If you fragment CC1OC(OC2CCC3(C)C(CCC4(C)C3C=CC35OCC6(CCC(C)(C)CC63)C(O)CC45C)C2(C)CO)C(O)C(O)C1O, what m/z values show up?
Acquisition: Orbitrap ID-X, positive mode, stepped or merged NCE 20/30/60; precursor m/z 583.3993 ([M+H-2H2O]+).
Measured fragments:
1) (57.033 33)
2) (75.044 100)
3) (105.069 27)
4) (187.148 50)
5) (201.164 27)
6) (361.289 32)
7) (419.331 59)
8) (583.399 27)
